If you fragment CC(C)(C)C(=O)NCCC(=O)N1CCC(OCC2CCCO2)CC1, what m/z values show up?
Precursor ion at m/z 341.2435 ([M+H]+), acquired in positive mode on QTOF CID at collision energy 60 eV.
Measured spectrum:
mz,intensity,formula
72.044,9,C3H6NO+
82.066,4,C5H8N+
84.045,4,C4H6NO+
84.081,100,C5H10N+
85.065,14,C5H9O+
102.092,16,C5H12NO+
110.061,3,C6H8NO+
114.092,11,C6H12NO+
126.092,3,C7H12NO+
128.108,6,C7H14NO+
138.093,12,C8H12NO+
156.103,5,C8H14NO2+
240.159,14,C13H22NO3+
